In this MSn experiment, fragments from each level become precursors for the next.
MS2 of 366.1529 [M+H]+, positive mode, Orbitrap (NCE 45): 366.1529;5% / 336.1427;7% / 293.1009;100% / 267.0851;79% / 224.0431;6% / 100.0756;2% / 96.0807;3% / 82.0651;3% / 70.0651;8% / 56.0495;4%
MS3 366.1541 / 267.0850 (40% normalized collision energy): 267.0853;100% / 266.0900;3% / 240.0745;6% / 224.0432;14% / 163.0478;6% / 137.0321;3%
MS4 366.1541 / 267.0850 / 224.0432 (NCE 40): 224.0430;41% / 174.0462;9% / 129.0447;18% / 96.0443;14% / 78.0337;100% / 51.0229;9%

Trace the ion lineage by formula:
C17H19F3N5O+, minus C5H9NO gives C12H10F3N4+, minus C2H5N gives C10H5F3N3+
What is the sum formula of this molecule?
C17H18F3N5O
Canonical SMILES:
FC(F)(F)c1cc(N2CCN(C3COC3)CC2)nc(-c2cccnc2)n1
